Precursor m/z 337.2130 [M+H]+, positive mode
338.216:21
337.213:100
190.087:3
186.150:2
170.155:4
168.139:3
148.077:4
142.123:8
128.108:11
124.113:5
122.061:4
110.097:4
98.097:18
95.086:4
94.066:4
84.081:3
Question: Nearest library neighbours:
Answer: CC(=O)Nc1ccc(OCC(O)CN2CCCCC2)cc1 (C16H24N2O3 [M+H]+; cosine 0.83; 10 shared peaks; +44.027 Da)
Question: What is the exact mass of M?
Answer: 336.2049
Question: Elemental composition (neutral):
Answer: C18H28N2O4
Question: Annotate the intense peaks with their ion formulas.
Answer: 142.123 C8H16NO+; 128.108 C7H14NO+; 98.097 C6H12N+
Question: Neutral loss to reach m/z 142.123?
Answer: C10H13NO3
Question: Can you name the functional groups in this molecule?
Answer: amide, alcohol, tertiary amine, benzene ring, piperidine
Question: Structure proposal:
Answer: CC(=O)Nc1ccc(OCC(O)CN2CCCCC2CCO)cc1
Question: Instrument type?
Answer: Bruker timsTOF Pro 2
Question: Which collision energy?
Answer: 20/40/60 eV combined
Question: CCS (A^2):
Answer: 175.1
